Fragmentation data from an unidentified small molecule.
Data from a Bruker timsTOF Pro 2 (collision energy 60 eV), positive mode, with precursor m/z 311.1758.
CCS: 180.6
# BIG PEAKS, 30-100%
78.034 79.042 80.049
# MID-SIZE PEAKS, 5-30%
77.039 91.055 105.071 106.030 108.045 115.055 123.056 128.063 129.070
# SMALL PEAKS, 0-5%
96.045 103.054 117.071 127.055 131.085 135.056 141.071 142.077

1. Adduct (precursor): [M+H]+
2. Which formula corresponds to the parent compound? C19H22N2O2
3. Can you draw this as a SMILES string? Cc1ccccc1C1(CNC(=O)c2cccnc2)CCOCC1
